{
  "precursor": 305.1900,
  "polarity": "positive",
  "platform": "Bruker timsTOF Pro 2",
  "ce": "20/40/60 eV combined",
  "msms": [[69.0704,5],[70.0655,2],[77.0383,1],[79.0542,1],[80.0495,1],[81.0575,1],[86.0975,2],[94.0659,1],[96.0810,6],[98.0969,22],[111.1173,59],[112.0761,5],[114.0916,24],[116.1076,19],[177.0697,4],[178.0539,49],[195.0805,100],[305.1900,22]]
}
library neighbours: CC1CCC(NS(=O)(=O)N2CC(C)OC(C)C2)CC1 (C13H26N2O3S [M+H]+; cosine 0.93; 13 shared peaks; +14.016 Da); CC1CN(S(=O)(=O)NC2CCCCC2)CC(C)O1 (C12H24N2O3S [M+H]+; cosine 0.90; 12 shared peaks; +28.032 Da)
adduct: [M+H]+
neutral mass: 304.1821
formula: C14H28N2O3S
fragments: 178.0539 C6H12NO3S+; 114.0916 C6H12NO+; 111.1173 C8H15+
smiles: CC1CN(S(=O)(=O)NC2CCCC(C)C2C)CC(C)O1
